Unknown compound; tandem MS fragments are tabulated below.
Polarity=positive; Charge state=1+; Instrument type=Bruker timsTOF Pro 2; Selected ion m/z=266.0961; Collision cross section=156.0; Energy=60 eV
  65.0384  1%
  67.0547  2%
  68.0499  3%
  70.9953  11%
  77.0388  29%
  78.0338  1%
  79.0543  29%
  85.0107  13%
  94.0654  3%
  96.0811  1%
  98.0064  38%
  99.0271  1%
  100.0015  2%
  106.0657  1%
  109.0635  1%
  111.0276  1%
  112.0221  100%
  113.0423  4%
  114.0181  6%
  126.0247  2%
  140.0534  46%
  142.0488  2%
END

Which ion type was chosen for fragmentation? [M+H]+
State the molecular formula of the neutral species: C12H15N3O2S
Report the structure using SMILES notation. CCc1nc(Cn2c3c(sc2=O)CCCC3)no1
Structure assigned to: 3-[(5-ethyl-1,2,4-oxadiazol-3-yl)methyl]-2,3,4,5,6,7-hexahydro-1,3-benzothiazol-2-one
